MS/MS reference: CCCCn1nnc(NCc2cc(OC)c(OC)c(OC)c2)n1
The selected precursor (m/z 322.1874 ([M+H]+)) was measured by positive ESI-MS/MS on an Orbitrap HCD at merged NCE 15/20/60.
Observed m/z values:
|m/z|Relative|Annotation|
|---:|---:|---:|
|154.1086|100|C6H12N5+|
|181.0860|44|C10H13O3+|
|148.0517|16||
|98.0459|15|C2H4N5+|
|70.0398|5||
|57.0698|5|C4H9+|
|169.0860|5|C9H13O3+|
|137.0595|5|C8H9O2+|
|138.0673|4||
|322.1882|3|C15H24N5O3+|
|209.0600|3||
|42.0338|3||
